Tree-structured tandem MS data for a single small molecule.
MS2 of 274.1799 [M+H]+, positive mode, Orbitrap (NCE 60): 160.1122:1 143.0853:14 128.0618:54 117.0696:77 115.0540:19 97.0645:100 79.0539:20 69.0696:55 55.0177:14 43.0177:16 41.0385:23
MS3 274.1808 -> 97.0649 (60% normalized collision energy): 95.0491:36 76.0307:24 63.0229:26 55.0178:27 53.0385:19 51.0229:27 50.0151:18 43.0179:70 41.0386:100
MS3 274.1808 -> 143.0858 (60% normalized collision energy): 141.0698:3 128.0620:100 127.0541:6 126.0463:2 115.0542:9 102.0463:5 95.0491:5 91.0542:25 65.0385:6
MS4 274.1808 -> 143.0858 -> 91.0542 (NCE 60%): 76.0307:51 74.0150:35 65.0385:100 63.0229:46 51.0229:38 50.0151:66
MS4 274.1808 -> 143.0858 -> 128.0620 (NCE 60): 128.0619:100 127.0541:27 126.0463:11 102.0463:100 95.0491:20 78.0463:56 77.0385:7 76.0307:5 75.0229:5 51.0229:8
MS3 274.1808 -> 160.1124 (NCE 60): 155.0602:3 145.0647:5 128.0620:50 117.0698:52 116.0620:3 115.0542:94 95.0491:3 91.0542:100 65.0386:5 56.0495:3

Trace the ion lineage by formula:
C17H24NO2+ -(C11H15NO)-> C6H9O+
C17H24NO2+ -(C6H13NO2)-> C11H11+ -(C4H4)-> C7H7+
C17H24NO2+ -(C6H13NO2)-> C11H11+ -(CH3)-> C10H8+
C17H24NO2+ -(C6H10O2)-> C11H14N+
Q: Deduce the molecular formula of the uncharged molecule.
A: C17H23NO2
Q: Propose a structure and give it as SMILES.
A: c1ccc(C2CCC(CNC(=O)C3CC3(C)C)O2)cc1
